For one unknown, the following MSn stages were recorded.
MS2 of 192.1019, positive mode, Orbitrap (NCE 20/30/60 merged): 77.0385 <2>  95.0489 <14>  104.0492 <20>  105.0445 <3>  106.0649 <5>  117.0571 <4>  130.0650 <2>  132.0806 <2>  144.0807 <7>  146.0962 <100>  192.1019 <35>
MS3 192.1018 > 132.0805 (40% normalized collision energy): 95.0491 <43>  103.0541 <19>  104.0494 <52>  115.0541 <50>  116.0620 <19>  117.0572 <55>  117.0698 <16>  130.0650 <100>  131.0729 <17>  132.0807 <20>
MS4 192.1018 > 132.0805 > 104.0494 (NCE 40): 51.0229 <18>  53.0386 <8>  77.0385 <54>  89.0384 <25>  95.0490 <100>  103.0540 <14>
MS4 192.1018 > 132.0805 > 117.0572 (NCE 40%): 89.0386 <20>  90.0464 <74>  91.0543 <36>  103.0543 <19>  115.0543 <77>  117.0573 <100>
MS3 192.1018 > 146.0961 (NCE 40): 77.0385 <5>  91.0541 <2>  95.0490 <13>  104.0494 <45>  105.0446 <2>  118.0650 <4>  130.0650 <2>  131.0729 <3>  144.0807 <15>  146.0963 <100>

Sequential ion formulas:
C11H14NO2+ -(C2H4O2)-> C9H10N+ -(C2H4)-> C7H6N+
C11H14NO2+ -(C2H4O2)-> C9H10N+ -(CH3)-> C8H7N+
C11H14NO2+ -(CH2O2)-> C10H12N+
Adduct	[M+H]+
Formula	C11H13NO2
Smiles	O=C(O)C1CCCN1c1ccccc1
Name	1-phenylpyrrolidine-2-carboxylic acid
